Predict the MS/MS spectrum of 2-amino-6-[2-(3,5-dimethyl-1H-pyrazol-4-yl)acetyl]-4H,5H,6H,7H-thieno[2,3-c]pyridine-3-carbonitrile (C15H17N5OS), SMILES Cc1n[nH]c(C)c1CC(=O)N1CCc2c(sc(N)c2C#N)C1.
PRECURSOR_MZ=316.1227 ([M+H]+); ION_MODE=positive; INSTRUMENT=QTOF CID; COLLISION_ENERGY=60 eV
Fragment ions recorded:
68.0504(75) / 69.0585(47) / 82.0671(41) / 109.0767(999) / 137.0716(53) / 151.0339(45) / 166.0981(46)
